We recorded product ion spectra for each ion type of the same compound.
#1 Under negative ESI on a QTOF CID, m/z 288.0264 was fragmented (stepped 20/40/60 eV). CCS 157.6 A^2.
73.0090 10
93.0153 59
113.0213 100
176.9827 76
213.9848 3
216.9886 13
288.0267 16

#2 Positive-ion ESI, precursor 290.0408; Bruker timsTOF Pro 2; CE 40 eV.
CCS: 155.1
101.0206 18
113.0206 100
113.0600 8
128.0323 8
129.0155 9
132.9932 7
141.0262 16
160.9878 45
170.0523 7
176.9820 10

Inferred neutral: 289.0337 from 288.0264 as [M-H]-; 289.0335 from 290.0408 as [M+H]+
Deduce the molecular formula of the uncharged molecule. C10H9F2N3O3S
Which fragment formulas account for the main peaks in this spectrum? from the [M-H]- precursor, 176.9827 C6H3F2O2S-, 113.0213 C6H3F2-
Propose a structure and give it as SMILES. CCc1nc(NS(=O)(=O)c2cc(F)ccc2F)no1
